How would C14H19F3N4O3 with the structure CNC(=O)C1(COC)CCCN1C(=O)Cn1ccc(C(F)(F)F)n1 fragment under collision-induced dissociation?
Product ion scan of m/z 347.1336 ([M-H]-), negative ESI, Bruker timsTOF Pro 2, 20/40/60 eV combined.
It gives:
68.9957; I=0.02 = CF3- / 89.0144; I=0.05 = C5HN2- / 109.0203; I=0.04 = C5H2FN2- / 129.0267; I=1.00 = C5H3F2N2- / 135.0181; I=0.14 = C4H2F3N2- / 149.0334; I=0.29 = C5H4F3N2-
CCS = 184.8
